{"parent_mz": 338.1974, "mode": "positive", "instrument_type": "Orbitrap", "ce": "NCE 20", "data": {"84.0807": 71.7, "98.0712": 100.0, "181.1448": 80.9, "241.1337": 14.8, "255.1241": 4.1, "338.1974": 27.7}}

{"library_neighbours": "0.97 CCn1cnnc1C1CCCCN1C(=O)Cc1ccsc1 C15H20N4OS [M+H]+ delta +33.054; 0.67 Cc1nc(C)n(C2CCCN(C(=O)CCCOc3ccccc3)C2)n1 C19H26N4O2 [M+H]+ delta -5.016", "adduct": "[M+H]+", "candidate_formulas": "C19H23N5O (-0.4 ppm), C16H32FNOS2 (-2.4 ppm), C14H23F4N5 (+3.5 ppm), C18H27NO5 (+3.6 ppm); 11 CHNOPSFCl formulas within 5 ppm", "formula": "C19H23N5O", "fragments": "181.1448 C9H17N4+; 98.0712 C4H8N3+; 84.0807 C5H10N+", "name": "1-[2-(4-ETHYL-4H-1,2,4-TRIAZOL-3-YL)PIPERIDIN-1-YL]-2-(1H-INDOL-3-YL)ETHAN-1-ONE", "smiles": "CCn1cnnc1C1CCCCN1C(=O)Cc1c[nH]c2ccccc12"}
